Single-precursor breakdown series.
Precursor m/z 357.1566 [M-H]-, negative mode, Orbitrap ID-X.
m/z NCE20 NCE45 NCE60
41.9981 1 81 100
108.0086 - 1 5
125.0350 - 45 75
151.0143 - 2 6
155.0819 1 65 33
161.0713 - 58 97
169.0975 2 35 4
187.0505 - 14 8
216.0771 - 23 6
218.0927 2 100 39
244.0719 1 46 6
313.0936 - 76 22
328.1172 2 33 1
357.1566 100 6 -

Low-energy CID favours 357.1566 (C18H21N4O4-), whereas high-energy CID favours 41.9981 (CNO-).
Which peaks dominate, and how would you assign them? 328.1172 C16H16N4O4-; 313.0936 C15H13N4O4-; 244.0719 C12H10N3O3-; 218.0927 C11H12N3O2-; 216.0771 C11H10N3O2-; 187.0505 C10H7N2O2-; 169.0975 C8H13N2O2-; 161.0713 C9H9N2O-
Which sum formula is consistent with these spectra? C18H22N4O4
Best-matching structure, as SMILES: CCC1(CC)NC(=O)N(CC(=O)Nc2ccc3c(c2)C(=O)NCC3)C1=O
